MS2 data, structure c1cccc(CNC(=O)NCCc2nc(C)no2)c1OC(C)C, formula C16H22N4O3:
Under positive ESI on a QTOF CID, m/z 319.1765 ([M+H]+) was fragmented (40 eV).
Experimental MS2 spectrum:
77.039, 6 | 79.054, 5 | 91.055, 3 | 99.055, 12 | 107.049, 100 | 121.065, 3 | 149.096, 9 | 154.062, 4
